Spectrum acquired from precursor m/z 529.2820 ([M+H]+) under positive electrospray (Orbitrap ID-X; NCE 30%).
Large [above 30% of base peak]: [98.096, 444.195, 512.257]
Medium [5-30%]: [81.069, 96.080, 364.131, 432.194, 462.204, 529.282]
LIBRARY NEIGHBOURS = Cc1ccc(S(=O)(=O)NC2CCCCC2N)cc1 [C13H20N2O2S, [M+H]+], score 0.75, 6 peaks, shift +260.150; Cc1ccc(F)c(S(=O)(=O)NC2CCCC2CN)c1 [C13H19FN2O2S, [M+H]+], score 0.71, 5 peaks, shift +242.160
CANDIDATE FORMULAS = C29H33FN8O (-2.7 ppm), C20H41F5N4O4S (-4.1 ppm), C19H42FN8O4PS (-4.6 ppm), C25H45N4O2PS2 (+4.9 ppm); 122 CHNOPSFCl formulas within 5 ppm
FORMULA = C29H33FN8O
PRECURSOR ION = C29H34FN8O+
FRAGMENTS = 512.257 C29H31FN7O+, 444.195 C24H23FN7O+, 98.096 C6H12N+
NEUTRAL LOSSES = H3N (ammonia) to 512.257, C5H11N (piperidine) to 444.195
GROUPS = amide, primary amine, aniline nitrogen, benzene ring, piperidine, imidazole, pyrimidine
SMILES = NC1CCC(Nc2nc(Nc3ccc(C(=O)N4CCCCC4)cc3)c3ncn(-c4cccc(F)c4)c3n2)CC1
NAME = Purfalcamine
